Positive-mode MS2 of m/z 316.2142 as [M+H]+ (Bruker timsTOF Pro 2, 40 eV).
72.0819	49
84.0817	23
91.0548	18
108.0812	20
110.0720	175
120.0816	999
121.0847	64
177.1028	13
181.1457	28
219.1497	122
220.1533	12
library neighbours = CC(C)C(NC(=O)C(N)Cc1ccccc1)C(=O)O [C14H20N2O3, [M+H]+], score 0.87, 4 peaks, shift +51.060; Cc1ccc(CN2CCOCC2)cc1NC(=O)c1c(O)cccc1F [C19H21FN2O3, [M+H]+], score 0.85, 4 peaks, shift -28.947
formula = C17H25N5O
smiles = c1(NC(=O)CN(CCC)Cc2nnc(C)n2C)ccccc1C
name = 2-{[(4,5-dimethyl-4H-1,2,4-triazol-3-yl)methyl](propyl)amino}-N-(2-methylphenyl)acetamide
